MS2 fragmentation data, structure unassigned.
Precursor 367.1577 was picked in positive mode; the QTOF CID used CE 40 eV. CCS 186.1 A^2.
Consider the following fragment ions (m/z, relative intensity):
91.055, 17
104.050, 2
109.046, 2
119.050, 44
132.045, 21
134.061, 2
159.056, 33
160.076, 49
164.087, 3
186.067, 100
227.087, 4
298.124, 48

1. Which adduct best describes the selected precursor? [M+H]+
2. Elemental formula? C20H19FN4O2
3. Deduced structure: O=C(c1ccccc1Cn1cncn1)N1CCOC(c2ccccc2F)C1
